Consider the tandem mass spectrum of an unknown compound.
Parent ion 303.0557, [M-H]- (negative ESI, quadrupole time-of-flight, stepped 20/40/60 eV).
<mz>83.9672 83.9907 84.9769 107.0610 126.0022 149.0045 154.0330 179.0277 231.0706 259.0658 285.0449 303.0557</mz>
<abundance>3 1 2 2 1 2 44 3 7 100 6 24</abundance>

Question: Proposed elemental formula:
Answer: C13H12N4O3S
Question: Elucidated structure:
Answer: O=C(O)C1CCCN1C(=O)c1csc(-c2cnccn2)n1
